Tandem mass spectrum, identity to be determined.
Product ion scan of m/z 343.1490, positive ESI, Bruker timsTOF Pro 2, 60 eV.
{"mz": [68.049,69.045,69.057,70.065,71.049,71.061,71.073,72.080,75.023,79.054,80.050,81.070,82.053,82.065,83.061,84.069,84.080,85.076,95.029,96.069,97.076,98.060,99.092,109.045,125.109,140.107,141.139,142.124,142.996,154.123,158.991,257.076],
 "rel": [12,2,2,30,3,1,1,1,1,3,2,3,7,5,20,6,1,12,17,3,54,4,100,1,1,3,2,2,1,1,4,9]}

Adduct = [M+H]+
Formula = C16H23FN2O3S
Name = 1-(4-fluorobenzenesulfonyl)-4-[2-(oxolan-2-yl)ethyl]piperazine
Smiles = O=S(=O)(c1ccc(F)cc1)N1CCN(CCC2CCCO2)CC1
